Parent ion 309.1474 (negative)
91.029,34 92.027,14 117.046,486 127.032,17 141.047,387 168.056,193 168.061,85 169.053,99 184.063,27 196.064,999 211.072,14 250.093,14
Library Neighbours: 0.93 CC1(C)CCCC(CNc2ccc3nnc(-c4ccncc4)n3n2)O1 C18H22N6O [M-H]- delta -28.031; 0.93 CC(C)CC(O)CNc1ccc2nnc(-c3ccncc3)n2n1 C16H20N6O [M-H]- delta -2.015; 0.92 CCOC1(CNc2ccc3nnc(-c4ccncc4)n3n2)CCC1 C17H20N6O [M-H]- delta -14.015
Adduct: [M-H]-
Formula: C16H18N6O
Groups: pyridine
Smiles: c1cc(NCC2CC(C)CO2)nn2c(-c3cccnc3)nnc12
Instrument: Bruker timsTOF Pro 2
Collision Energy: 60 eV
Ccs: 176.2
